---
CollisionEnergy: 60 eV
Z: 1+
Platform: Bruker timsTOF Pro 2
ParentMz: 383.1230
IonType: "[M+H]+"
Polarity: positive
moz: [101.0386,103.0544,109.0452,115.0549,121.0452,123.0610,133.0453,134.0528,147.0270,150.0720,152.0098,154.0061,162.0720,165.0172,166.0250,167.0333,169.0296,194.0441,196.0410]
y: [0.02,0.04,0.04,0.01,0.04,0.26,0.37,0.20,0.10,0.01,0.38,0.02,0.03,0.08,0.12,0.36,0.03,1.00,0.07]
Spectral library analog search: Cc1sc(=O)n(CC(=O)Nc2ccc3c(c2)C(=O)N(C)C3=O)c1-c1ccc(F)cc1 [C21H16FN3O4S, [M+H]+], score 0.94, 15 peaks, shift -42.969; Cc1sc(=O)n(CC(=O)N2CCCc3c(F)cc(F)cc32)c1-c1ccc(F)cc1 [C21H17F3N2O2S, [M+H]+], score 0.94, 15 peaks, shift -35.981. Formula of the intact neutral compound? C21H19FN2O2S. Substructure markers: 109.0452 = fluorobenzyl. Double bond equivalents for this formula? 13. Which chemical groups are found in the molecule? amide; benzene ring; thiazole; aryl fluoride. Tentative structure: Cc1sc(=O)n(CC(=O)N2CCCc3ccccc32)c1-c1ccc(F)cc1.
